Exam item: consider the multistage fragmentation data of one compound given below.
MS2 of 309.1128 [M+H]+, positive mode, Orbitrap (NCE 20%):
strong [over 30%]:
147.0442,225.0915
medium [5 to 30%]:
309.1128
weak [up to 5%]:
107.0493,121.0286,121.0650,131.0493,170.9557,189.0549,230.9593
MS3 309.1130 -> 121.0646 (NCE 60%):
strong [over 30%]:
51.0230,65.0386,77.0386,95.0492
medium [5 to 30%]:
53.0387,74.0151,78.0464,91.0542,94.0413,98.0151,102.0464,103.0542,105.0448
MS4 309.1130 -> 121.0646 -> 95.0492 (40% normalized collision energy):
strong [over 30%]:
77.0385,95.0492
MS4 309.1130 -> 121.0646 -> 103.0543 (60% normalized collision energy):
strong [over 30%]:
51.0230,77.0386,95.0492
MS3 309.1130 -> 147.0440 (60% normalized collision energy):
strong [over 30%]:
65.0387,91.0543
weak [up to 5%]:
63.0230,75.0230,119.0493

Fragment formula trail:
C19H17O4+ -(C11H8O3)-> C8H9O+ -(C2H2)-> C6H7O+
C19H17O4+ -(C11H8O3)-> C8H9O+ -(H2O)-> C8H7+
C19H17O4+ -(C10H10O2)-> C9H7O2+
- Which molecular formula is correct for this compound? C19H16O4
- What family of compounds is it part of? Phenylpropanoids and polyketides > Diarylheptanoids > Linear diarylheptanoids
- What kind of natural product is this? Shikimates and Phenylpropanoids; Diarylheptanoids; Linear diarylheptanoids
- Known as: Bisdemethoxycurcumin
- SMILES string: O=C(C=Cc1ccc(O)cc1)CC(=O)C=Cc1ccc(O)cc1
- Source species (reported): Curcuma longa, Curcuma zedoaria and 8 more
